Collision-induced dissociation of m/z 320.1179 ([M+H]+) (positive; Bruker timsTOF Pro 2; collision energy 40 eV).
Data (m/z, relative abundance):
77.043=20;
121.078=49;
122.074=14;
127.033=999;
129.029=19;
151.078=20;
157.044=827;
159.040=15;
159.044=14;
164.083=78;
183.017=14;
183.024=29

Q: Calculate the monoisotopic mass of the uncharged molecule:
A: 319.1103
Q: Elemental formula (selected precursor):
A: C14H18N5O2S+
Q: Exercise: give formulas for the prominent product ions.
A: 164.083 C8H10N3O+, 157.044 C6H9N2OS+, 127.033 C5H7N2S+, 121.078 C7H9N2+
Q: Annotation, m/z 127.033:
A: C5H7N2S+
Q: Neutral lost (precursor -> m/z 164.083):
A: C6H8N2OS
Q: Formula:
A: C14H17N5O2S
Q: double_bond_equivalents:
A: 9
Q: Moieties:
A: urea; pyrazole; thiazole
Q: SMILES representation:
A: O=C(Nc1nc2c(s1)COCC2)NC1CCc2[nH]ncc2C1
